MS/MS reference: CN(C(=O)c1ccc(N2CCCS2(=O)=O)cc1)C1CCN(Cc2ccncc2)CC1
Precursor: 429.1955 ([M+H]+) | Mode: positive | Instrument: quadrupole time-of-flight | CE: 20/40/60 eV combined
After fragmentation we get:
#MZ|Relative|ion
92.050|0.033|C6H6N+
104.050|0.029|C7H6N+
132.045|0.306|C8H6NO+
160.076|0.022|C10H10NO+
175.124|0.220|C11H15N2+
224.038|1.000|C10H10NO3S+
226.036|0.077|
429.196|0.467|C22H29N4O3S+
